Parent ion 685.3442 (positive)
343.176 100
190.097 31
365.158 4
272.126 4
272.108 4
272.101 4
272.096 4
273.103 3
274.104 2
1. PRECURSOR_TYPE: [2M+H]+
2. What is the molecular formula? C18H22N4O3
3. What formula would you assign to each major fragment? 343.176 C18H23N4O3+, 190.097 C10H12N3O+
4. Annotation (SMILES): CC(C)N1CC(C(=O)N(C)Cc2nc3ccccc3c(=O)[nH]2)CC1=O
5. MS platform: Bruker timsTOF Pro 2
6. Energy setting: stepped 20/40/60 eV
7. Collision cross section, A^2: 246.9
